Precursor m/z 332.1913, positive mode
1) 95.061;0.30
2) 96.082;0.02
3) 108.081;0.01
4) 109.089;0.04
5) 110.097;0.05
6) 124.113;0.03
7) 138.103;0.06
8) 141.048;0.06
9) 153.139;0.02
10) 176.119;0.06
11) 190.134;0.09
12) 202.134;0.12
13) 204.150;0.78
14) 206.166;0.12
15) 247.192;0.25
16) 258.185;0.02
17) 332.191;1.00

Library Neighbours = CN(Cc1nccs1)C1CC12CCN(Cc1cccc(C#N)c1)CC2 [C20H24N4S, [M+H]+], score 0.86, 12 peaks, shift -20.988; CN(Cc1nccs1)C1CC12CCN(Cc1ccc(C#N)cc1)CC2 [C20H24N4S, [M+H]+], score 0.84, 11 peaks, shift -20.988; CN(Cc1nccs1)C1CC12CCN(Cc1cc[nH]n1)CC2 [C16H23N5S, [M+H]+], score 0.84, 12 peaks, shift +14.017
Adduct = [M+H]+
Formula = C17H25N5S
Fragments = 247.192 C14H23N4+; 206.166 C12H20N3+; 204.150 C12H18N3+; 202.134 C12H16N3+; 95.061 C5H7N2+
Smiles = CN(Cc1nccs1)C1CC12CCN(Cc1ccnn1C)CC2
Instrument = Bruker timsTOF Pro 2
Collision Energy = 20 eV
Ccs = 172.5
